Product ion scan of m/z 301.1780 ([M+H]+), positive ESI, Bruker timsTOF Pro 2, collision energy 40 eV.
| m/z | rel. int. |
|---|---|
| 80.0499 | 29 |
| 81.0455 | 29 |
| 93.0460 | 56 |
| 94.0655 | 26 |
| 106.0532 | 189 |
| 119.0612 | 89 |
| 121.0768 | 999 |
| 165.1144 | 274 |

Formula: C15H20N6O. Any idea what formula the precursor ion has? C15H21N6O+. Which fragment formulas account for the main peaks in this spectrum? 165.1144 C8H13N4+; 121.0768 C7H9N2+; 119.0612 C7H7N2+; 106.0532 C6H6N2+; 93.0460 C5H5N2+. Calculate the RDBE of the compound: 9. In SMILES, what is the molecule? Cn1cc(N2CCN(Cc3nccn3C3CC3)CC2=O)cn1.
